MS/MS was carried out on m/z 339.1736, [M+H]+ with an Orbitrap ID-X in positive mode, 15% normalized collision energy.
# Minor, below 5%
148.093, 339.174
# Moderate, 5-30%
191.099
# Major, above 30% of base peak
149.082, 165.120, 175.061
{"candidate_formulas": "C15H28F2N2S2 (+0.4 ppm), C15H20F2N6O (-1.0 ppm), C10H26N8OS2 (-2.3 ppm); 22 CHNOPSFCl formulas within 5 ppm", "formula": "C15H20F2N6O", "precursor_ion": "C15H21F2N6O+", "name": "1-[1-(2,2-difluoroethyl)piperidin-4-yl]-3-{2-methylpyrazolo[1,5-a]pyrimidin-7-yl}urea", "smiles": "Cc1cc2nccc(NC(=O)NC3CCN(CC(F)F)CC3)n2n1"}
